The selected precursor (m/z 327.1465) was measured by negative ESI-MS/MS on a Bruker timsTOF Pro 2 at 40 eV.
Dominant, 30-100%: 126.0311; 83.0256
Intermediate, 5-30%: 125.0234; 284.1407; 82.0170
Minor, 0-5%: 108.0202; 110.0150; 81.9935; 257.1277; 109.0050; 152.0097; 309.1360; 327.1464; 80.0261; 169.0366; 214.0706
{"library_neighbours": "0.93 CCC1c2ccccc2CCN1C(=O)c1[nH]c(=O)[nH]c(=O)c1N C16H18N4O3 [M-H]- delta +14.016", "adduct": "[M-H]-", "candidate_formulas": "C17H20N4O3 (+0.7 ppm), C11H21N8O2P (+3.9 ppm), C17H23ClF2N2 (+6.1 ppm), C17H20F4N2 (-7.6 ppm); 45 CHNOPSFCl formulas within 10 ppm", "formula": "C17H20N4O3", "fragments": "284.1407 C16H18N3O2-, 126.0311 C4H4N3O2-, 83.0256 C3H3N2O-", "smiles": "CCCC1c2ccccc2CCN1C(=O)c1[nH]c(=O)[nH]c(=O)c1N", "name": "5-amino-6-(1-propyl-1,2,3,4-tetrahydroisoquinoline-2-carbonyl)-1,2,3,4-tetrahydropyrimidine-2,4-dione"}
